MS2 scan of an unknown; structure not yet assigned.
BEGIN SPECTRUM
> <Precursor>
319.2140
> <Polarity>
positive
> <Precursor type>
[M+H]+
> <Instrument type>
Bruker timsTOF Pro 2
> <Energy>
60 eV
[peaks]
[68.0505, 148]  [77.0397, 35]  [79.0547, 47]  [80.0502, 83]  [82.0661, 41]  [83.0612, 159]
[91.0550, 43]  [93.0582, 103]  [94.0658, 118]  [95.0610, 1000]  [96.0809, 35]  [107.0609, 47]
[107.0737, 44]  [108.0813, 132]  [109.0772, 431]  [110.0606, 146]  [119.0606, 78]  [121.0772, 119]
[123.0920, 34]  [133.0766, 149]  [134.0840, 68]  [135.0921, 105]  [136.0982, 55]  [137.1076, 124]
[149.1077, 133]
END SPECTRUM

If [M+H]+ is correct, the neutral compound is 319.2140 - 1.0073 = 318.2067 Da.
Formula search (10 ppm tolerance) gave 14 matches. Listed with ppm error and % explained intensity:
C10H26N10S +1.5 ppm, 88%
C17H26N4O2 +3.6 ppm, 98%
C10H23FN10O +8.5 ppm, 92%
C22H26N2 -9.0 ppm, 94%
The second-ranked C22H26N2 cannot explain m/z 110.0606, whereas C17H26N4O2 assigns it as C6H8NO+.
C17H26N4O2 explains the most fragment signal, so it is taken as the formula (+3.6 ppm, 7 rings plus double bonds).
Fragments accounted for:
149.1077 C9H13N2+, loss of C8H14N2O2
133.0766 C8H9N2+, loss of C9H18N2O2
110.0606 C6H8NO+, loss of C11H19N3O
109.0772 C6H9N2+, loss of C11H18N2O2
95.0610 C5H7N2+, loss of C12H20N2O2
83.0612 C4H7N2+, loss of C13H20N2O2
68.0505 C4H6N+, loss of C13H21N3O2
Matched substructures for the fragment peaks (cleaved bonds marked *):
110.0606 *Cc1c(C)noc1C
109.0772 *c1cc(C(*)C)n(C)n1
83.0612 *c1cc(*)n(C)n1
The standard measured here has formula C17H26N4O2 and structure Cc1noc(C)c1CNC(C)c1cc(C2CCOCC2)nn1C.
